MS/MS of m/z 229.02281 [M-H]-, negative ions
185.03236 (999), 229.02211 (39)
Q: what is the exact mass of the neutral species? 230.0303. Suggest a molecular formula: C9H5F3N2O2. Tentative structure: O=C(O)c1ccn2cc(C(F)(F)F)nc2c1. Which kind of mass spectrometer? Orbitrap ID-X. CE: NCE 30%.
